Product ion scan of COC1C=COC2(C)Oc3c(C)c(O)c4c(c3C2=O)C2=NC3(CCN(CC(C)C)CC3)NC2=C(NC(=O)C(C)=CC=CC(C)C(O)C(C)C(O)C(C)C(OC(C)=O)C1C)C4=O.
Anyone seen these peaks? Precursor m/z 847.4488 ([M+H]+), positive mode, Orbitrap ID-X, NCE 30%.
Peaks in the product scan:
> 30 %: [95.085 [C7H11+],112.112 [C7H14N+],123.080,151.075,163.111,191.106]
5–30 %: [95.049,107.085 [C8H11+],322.082]
